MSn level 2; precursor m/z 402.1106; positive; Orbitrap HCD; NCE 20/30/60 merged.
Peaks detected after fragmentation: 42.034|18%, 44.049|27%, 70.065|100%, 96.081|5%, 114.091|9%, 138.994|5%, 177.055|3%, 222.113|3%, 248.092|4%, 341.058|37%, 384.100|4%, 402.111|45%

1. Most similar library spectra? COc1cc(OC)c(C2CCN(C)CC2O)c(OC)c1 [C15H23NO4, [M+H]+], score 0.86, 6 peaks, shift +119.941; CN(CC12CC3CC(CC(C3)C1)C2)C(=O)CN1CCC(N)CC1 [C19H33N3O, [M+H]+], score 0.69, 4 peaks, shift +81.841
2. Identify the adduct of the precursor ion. [M+H]+
3. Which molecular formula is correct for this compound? C21H20ClNO5
4. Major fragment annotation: 384.100 C21H19ClNO4+; 341.058 C19H14ClO4+; 248.092 C13H14NO4+; 114.091 C6H12NO+; 96.081 C6H10N+; 70.065 C4H8N+; 44.049 C2H6N+; 42.034 C2H4N+
5. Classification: Flavonoids / Flavones
6. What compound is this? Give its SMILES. CN1CCC(c2c(O)cc(O)c3c(=O)cc(-c4ccccc4Cl)oc23)C(O)C1
7. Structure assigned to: Flavopiridol
